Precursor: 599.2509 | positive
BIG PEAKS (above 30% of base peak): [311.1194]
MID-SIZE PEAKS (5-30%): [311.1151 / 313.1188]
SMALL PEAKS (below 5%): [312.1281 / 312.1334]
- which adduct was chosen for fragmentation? [2M+Na]+
- Give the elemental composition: C16H20N2OS
- Molecular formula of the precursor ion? C32H40N4NaO2S2+
- Label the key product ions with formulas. 311.1194 C16H20N2NaOS+
- MS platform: Bruker timsTOF Pro 2
- CE: 20 eV
